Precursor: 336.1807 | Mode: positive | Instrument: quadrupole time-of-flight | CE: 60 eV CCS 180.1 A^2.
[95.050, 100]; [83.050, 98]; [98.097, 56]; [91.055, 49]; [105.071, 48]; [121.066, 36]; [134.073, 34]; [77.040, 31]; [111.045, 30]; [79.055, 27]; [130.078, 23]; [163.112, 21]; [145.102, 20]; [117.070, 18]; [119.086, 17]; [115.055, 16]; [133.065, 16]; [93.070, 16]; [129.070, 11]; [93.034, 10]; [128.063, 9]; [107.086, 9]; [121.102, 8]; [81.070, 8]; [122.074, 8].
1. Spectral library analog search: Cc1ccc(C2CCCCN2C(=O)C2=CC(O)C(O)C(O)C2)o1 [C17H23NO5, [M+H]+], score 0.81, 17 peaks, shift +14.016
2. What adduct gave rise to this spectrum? [M+H]+
3. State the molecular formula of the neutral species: C18H25NO5
4. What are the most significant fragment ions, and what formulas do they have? 98.097 C6H12N+, 95.050 C6H7O+, 83.050 C5H7O+
5. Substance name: (1R,2S,3R)-5-[4-methyl-2-(5-methylfuran-2-yl)piperidine-1-carbonyl]cyclohex-4-ene-1,2,3-triol
6. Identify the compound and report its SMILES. C(=O)(C1=CC(O)C(O)C(O)C1)N1CCC(C)CC1c1ccc(C)o1
